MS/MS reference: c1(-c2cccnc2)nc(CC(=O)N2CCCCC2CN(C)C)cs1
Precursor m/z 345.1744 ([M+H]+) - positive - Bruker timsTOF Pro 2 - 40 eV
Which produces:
- [300.1170, 100%]
- [98.0970, 21%]
- [175.0331, 15%]
- [203.0290, 5%]
- [202.0436, 2%]
CCS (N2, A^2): 178.3
